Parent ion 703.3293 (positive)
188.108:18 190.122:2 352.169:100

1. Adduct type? [2M+H]+
2. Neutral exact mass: 351.1617
3. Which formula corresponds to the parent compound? C17H25N3O3S
4. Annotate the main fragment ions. 188.108 C12H14NO+
5. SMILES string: CS(=O)(=O)N1CCN(Cc2ccc(C(=O)N3CCCC3)cc2)CC1
6. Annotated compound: 1-methanesulfonyl-4-{[4-(pyrrolidine-1-carbonyl)phenyl]methyl}piperazine
7. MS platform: Bruker timsTOF Pro 2
8. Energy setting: 40 eV
9. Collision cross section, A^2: 256.1
